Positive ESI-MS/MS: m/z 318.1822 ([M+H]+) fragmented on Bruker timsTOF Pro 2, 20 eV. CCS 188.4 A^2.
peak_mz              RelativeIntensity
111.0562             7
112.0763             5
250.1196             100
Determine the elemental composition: C17H23N3O3. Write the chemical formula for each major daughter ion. 250.1196 C12H16N3O3+; 112.0763 C6H10NO+; 111.0562 C5H7N2O+. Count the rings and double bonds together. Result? 8. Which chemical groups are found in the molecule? amide, lactam, pyridine. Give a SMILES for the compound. CC1CC(=O)NC(C(=O)Nc2ccc(OC3CCCC3)nc2)C1.
